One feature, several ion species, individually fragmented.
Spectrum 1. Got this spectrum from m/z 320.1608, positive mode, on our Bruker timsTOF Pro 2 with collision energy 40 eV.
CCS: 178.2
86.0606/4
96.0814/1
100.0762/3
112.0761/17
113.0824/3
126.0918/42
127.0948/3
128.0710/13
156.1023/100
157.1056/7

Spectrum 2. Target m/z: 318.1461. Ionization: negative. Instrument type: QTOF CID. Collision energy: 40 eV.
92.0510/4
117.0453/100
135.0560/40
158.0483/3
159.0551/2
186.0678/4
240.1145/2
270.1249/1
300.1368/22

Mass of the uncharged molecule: 319.1535 from 320.1608 as [M+H]+; 319.1534 from 318.1461 as [M-H]-.
{"formula": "C16H21N3O4", "fragments": "from the [M-H]- precursor, 300.1368 C16H18N3O3-, 186.0678 C10H8N3O-, 135.0560 C7H7N2O-, 117.0453 C7H5N2-, 92.0510 C6H6N-", "name": "rac-2-{2-[(4aR,8aR)-octahydropyrano[3,4-b][1,4]oxazin-1-yl]acetamido}benzamide", "smiles": "NC(=O)c1ccccc1NC(=O)CN1CCOC2COCCC21"}
